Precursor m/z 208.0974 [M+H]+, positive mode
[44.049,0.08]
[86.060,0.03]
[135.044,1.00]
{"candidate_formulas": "C8H14FNO4 (-2.7 ppm), C11H13NO3 (+2.8 ppm), C9H15F2NS (+3.8 ppm)", "formula": "C11H13NO3", "class": "Benzodioxoles", "smiles": "CC(=O)N(C)Cc1ccc2c(c1)OCO2", "instrument": "Orbitrap ID-X", "collision_energy": "NCE 20"}
